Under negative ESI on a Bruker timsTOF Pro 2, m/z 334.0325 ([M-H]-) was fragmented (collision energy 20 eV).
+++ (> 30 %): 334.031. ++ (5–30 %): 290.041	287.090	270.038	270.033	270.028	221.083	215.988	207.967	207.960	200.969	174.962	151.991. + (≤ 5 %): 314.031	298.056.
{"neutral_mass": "335.0394", "precursor_ion": "C13H14ClFNO4S-", "fragments": "298.056 C13H13FNO4S-, 290.041 C12H14ClFNO2S-, 270.028 C11H9FNO4S-, 215.988 C8H7ClNO2S-, 174.962 C6H4ClO2S-", "neutral_losses": "ClH (hydrogen chloride) to 298.056; CO2 (carbon dioxide) to 290.041", "formula": "C13H15ClFNO4S", "rdbe": "6", "groups": "carboxylic acid, sulfonamide, benzene ring, pyrrolidine, aryl fluoride, aryl chloride", "smiles": "O=C(O)CCC1CCCN1S(=O)(=O)c1cccc(Cl)c1F"}
